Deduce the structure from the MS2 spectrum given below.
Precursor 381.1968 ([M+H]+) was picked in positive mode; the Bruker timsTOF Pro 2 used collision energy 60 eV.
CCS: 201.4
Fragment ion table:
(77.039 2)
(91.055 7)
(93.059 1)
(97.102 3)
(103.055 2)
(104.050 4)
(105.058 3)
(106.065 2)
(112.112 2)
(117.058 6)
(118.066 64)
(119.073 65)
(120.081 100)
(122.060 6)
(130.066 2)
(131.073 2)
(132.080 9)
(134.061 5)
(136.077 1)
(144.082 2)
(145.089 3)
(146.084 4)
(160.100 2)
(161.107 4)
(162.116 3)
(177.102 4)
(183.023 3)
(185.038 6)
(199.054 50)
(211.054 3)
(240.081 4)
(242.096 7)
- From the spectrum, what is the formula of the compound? C18H28N4O3S
- Connectivity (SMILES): CC1(C)CCCC1NC(=O)N1CCN(c2ccc(S(N)(=O)=O)cc2)CC1
